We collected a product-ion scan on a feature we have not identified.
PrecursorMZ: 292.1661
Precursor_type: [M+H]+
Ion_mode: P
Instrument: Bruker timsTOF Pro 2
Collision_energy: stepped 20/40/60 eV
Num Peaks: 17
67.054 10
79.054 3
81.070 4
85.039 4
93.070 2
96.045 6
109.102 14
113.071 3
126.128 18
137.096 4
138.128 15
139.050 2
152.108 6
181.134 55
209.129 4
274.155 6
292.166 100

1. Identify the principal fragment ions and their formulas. 181.134 C10H17N2O+; 138.128 C9H16N+; 126.128 C8H16N+; 109.102 C8H13+; 67.054 C5H7+
2. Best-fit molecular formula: C15H21N3O3
3. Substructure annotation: imide, urea, long alkyl chain
4. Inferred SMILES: N1(Cc2cc(C)on2)C(=O)NC2(CCCCCCC2)C1=O
